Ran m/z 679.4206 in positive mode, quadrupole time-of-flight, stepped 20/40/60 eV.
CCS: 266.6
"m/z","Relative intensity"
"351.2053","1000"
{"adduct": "[2M+Na]+", "formula": "C20H28N2O2"}
